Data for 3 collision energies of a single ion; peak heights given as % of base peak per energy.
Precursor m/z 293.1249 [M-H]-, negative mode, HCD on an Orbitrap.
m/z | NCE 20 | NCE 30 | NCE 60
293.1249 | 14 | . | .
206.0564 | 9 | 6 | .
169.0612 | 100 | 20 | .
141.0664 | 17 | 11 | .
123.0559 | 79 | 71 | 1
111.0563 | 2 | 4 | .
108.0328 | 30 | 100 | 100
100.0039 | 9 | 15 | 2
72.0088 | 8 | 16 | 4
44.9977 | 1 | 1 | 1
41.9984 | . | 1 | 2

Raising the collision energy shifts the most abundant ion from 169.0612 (C7H9N2O3-) to 108.0328 (C5H4N2O-).
Fragments	169.0612 C7H9N2O3-; 141.0664 C6H9N2O2-; 123.0559 C6H7N2O-; 108.0328 C5H4N2O-
Formula	C13H18N4O4
Smiles	C1COCCN1C(=O)CNC(=O)Nc1ccc(OC)nc1
